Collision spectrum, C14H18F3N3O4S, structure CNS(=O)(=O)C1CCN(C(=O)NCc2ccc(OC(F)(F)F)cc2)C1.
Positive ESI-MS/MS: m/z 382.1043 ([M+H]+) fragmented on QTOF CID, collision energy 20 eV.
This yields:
**small, up to 5%** 70.0653
**medium, 5 to 30%** 351.0628, 287.1009, 191.0494, 163.0540
**large, over 30%** 382.1051, 175.0373, 165.0699
